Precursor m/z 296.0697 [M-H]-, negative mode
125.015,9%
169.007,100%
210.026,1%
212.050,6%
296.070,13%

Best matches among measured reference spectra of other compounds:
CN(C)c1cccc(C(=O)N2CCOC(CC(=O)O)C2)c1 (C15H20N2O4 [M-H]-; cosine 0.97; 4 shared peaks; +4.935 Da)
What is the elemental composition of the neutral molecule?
C14H16ClNO4
Fragment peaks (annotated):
212.050 C10H11ClNO2-, 125.015 C7H6Cl-
SMILES:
Cc1c(Cl)cccc1C(=O)N1CCOC(CC(=O)O)C1
Any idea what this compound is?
2-[4-(3-chloro-2-methylbenzoyl)morpholin-2-yl]acetic acid
MS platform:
Bruker timsTOF Pro 2
Which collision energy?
20/40/60 eV combined
Collision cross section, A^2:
177.2
